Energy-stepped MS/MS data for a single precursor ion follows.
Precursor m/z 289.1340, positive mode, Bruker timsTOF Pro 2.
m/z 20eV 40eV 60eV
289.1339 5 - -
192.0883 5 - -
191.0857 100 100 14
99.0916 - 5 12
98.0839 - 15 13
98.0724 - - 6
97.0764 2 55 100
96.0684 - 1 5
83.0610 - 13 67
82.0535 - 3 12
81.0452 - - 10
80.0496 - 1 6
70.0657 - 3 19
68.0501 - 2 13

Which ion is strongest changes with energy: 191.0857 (C7H15N2O2S+) at the low end, 97.0764 (C5H9N2+) at the high end.
1. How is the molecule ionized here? [M+H]+
2. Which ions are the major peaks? 191.0857 C7H15N2O2S+, 99.0916 C5H11N2+, 98.0839 C5H10N2+, 97.0764 C5H9N2+, 83.0610 C4H7N2+, 82.0535 C4H6N2+, 81.0452 C4H5N2+, 70.0657 C4H8N+
3. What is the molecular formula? C11H20N4O3S
4. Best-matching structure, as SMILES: CCc1nc(CN2CCN(S(=O)(=O)CC)CC2)no1
